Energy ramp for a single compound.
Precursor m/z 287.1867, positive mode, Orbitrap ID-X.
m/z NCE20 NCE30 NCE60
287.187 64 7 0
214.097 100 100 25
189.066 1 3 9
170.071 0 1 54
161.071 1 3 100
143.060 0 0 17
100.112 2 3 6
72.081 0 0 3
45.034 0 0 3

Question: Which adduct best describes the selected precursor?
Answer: [M+H]+
Question: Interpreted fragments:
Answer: 214.097 C12H12N3O+; 170.071 C10H8N3+; 143.060 C9H7N2+
Question: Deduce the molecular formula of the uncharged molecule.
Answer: C16H22N4O
Question: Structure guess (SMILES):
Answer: CCN(CC)CCNC(=O)c1ccc2cc(N)ccc2n1
